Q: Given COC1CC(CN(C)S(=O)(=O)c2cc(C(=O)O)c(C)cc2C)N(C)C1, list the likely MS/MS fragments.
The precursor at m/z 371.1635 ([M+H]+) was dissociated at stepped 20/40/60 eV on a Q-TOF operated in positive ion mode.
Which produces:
{"data": [[80.0494, 0.026, "C5H6N+"], [81.0572, 0.059, "C5H7N+"], [82.0650, 0.165, "C5H8N+"], [85.0645, 0.023, "C5H9O+"], [94.0655, 0.063, "C6H8N+"], [96.0810, 0.215, "C6H10N+"], [97.0760, 0.024, "C5H9N2+"], [114.0916, 0.117, "C6H12NO+"], [128.1074, 0.624, "C7H14NO+"], [149.0603, 0.028, "C9H9O2+"], [371.1642, 1.000, "C17H27N2O5S+"]]}
CCS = 182.2
